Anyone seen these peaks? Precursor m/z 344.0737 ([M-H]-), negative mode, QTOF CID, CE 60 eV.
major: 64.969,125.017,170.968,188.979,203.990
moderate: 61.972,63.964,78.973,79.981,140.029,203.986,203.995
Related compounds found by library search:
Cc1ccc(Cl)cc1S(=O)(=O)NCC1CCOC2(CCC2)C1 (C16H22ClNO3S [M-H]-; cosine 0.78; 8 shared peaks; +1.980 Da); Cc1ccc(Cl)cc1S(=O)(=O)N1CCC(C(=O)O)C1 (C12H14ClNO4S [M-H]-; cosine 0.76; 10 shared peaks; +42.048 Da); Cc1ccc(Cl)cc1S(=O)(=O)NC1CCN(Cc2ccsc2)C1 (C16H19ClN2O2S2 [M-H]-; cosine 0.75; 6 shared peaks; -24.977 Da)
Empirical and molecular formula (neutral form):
C15H20ClNO4S
Exercise: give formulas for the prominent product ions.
203.990 C7H7ClNO2S-; 188.979 C7H6ClO2S-; 170.968 C7H4ClOS-; 125.017 C7H6Cl-; 64.969 HO2S-
Propose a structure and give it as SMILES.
C(=O)(O)CCC1CCCN(S(=O)(=O)c2cc(Cl)ccc2C)C1
